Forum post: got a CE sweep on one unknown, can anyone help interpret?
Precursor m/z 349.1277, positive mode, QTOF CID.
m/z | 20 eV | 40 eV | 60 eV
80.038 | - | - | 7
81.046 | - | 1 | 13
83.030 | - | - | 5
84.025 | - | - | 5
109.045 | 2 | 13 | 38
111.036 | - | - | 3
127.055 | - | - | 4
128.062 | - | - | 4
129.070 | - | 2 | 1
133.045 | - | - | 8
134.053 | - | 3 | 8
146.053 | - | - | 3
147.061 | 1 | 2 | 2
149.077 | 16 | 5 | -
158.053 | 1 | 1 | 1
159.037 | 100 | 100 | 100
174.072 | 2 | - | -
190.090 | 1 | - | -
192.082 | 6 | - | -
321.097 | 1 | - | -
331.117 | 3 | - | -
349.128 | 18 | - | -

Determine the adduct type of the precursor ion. [M+H]+. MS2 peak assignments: 149.077 C10H10F+; 109.045 C7H6F+. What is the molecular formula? C17H15F3N4O. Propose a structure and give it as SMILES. C1(c2noc(-c3cc(C(F)F)n(C)n3)n2)(c2cc(F)ccc2C)CC1.
